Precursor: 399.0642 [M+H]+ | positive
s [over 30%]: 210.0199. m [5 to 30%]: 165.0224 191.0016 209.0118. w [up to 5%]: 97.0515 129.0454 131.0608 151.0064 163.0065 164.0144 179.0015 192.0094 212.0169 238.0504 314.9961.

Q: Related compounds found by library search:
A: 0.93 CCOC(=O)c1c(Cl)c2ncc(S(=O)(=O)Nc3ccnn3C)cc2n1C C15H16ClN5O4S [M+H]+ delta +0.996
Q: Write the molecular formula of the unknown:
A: C14H15ClN6O4S
Q: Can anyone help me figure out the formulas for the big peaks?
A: 209.0118 C9H6ClN2O2+, 129.0454 C8H5N2+
Q: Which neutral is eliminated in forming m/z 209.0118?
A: C5H10N4O2S
Q: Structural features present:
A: ester; sulfonamide; pyridine; aryl chloride
Q: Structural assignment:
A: CCOC(=O)c1c(Cl)c2ncc(S(=O)(=O)Nc3ncnn3C)cc2n1C
Q: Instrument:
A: Bruker timsTOF Pro 2
Q: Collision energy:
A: 60 eV
Q: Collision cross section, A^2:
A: 193.6
